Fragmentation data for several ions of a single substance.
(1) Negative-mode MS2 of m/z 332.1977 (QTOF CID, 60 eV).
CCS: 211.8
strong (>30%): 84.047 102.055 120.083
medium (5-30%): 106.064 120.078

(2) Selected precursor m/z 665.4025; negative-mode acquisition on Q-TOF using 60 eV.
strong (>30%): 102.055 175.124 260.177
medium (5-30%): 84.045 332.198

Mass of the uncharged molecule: 333.2050 from 332.1977 as [M-H]-, 333.2049 from 665.4025 as [2M-H]-.
Formula	C18H27N3O3
Fragments	from the [2M-H]- precursor, 332.198 C18H26N3O3-, 260.177 C15H22N3O-, 175.124 C11H15N2-, 102.055 C4H8NO2-, 84.045 C4H6NO-
Smiles	Cc1cccc(N2CCN(CCC(=O)N(C)CCC(=O)O)CC2)c1
Name	3-{N-methyl-3-[4-(3-methylphenyl)piperazin-1-yl]propanamido}propanoic acid
